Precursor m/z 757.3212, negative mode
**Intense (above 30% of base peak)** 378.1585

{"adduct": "[2M-H]-", "neutral_mass": "379.1644", "formula": "C20H21N5O3", "rdbe": "13", "instrument": "Bruker timsTOF Pro 2", "collision_energy": "stepped 20/40/60 eV", "ccs": "276.1"}
